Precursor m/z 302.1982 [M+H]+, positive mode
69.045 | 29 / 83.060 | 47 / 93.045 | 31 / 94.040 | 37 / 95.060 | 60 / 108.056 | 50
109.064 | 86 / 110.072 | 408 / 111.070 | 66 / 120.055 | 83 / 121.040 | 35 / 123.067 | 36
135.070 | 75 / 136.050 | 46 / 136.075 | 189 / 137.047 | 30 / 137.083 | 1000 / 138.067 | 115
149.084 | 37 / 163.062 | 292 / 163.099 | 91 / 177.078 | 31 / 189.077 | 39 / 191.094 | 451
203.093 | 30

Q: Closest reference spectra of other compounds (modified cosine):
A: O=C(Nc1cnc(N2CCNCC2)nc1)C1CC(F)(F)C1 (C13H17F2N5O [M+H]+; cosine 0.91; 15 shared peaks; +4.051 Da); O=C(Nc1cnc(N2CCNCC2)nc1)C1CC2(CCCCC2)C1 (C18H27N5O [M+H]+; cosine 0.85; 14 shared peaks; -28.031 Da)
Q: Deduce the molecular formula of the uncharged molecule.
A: C16H23N5O
Q: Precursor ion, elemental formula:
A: C16H24N5O+
Q: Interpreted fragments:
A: 191.094 C9H11N4O+, 163.099 C8H11N4+, 163.062 C7H7N4O+, 137.083 C6H9N4+, 136.075 C8H10NO+
Q: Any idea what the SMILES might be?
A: O=C(Nc1cnc(N2CCNCC2)nc1)C1CCC12CCC2
Q: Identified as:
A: N-[2-(piperazin-1-yl)pyrimidin-5-yl]spiro[3.3]heptane-1-carboxamide
Q: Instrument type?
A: Bruker timsTOF Pro 2
Q: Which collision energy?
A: 60 eV
Q: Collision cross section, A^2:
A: 181.3
